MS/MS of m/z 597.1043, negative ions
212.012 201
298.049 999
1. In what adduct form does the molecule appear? [2M-H]-
2. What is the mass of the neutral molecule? 299.0561
3. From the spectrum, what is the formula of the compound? C13H14ClNO5
4. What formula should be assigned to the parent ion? C26H27Cl2N2O10-
5. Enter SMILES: CC(CNC(=O)c1cc(Cl)c2c(c1)OCCO2)C(=O)O
6. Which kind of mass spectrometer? Bruker timsTOF Pro 2
7. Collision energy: 40 eV
8. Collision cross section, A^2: 220.0
